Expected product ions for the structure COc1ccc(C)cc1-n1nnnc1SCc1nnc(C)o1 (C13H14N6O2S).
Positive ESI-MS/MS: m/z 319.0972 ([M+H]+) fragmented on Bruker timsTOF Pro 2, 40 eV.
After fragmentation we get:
93.058/0.144
119.061/0.306
130.020/0.138
133.076/0.245
134.061/0.548
147.056/1.000
161.071/0.209
162.079/0.381
165.049/0.205
176.040/0.164
179.028/0.128
193.044/0.188
CCS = 171.4
